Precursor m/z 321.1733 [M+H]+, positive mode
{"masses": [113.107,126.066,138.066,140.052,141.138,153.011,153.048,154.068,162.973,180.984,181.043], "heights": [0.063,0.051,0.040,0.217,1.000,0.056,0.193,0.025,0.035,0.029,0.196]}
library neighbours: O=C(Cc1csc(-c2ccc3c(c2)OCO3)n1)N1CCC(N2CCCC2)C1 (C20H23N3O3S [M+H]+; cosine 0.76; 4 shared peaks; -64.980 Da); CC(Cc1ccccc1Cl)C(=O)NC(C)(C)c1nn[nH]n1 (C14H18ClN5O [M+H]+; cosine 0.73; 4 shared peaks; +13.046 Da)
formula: C16H24N4OS
precursor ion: C16H25N4OS+
fragments: 181.043 C8H9N2OS+; 153.048 C7H9N2S+; 153.011 C6H5N2OS+; 141.138 C8H17N2+; 113.107 C6H13N2+
groups: amide, tertiary amine, pyrrolidine
smiles: Cc1nsc(NC2CC2)c1C(=O)N1CCC(N2CCCC2)C1
instrument: Orbitrap ID-X
collision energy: 30% (normalized)
